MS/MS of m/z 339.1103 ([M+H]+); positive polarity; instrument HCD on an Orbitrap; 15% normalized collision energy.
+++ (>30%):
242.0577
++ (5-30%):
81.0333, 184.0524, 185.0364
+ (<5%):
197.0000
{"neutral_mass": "338.1033", "formula": "C16H19ClN2O4", "fragments": "242.0577 C11H13ClNO3+; 185.0364 C9H10ClO2+; 184.0524 C9H11ClNO+; 81.0333 C5H5O+", "rdbe": "8", "smiles": "CCOc1cc(CNCc2ccco2)cc(Cl)c1OCC(N)=O"}
